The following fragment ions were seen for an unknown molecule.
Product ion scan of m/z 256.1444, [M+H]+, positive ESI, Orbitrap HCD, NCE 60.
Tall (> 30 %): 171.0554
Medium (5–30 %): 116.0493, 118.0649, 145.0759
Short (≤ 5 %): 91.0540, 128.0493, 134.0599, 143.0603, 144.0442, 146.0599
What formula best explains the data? C15H17N3O
Structure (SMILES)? n1cc(NC(=O)NC2CCCC2)cc2ccccc12
